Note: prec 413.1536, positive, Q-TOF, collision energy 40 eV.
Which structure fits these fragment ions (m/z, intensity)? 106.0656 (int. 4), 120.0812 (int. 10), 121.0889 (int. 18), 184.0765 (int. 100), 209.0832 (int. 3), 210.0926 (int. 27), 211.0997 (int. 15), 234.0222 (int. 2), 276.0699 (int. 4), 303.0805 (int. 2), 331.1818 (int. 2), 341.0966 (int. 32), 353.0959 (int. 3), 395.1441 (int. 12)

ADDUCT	[M+H]+
FORMULA	C22H24N2O4S
SMILES	c1(S(=O)(=O)N2CC3CC4CC3C2C4O)cccc(C(=O)N(C)c2ccccc2)c1
